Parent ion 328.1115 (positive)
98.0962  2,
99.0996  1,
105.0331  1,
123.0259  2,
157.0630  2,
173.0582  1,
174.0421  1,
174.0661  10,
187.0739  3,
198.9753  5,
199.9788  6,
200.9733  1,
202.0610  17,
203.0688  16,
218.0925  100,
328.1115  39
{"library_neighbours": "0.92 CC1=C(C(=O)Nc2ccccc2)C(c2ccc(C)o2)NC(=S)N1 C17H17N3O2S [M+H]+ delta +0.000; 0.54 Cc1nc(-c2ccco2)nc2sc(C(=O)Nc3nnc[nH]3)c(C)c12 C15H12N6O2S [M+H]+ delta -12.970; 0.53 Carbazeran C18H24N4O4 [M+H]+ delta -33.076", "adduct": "[M+H]+", "formula": "C17H17N3O2S", "fragments": "218.0925 C11H12N3O2+; 203.0688 C10H9N3O2+; 202.0610 C10H8N3O2+; 174.0661 C9H8N3O+", "smiles": "COc1cc2ncnc(N3CCc4sccc4C3)c2cc1OC", "instrument": "Orbitrap ID-X", "collision_energy": "NCE 20/45/60 merged"}
